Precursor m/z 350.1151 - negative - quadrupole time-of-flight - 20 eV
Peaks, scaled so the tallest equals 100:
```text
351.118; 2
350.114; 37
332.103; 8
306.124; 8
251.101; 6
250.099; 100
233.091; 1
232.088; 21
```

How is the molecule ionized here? [M-H]-
Formula: C19H17N3O4
Connectivity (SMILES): Cc1ccc(-c2nc3ccccc3nc2O)c(NC(=O)CCC(=O)O)c1
